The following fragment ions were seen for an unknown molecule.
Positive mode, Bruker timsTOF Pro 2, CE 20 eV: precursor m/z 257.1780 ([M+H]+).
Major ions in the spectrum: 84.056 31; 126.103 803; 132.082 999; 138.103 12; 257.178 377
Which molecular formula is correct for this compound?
C12H21FN4O
Structure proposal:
CCCn1c(C)nnc1CN1CC(F)CC1CO
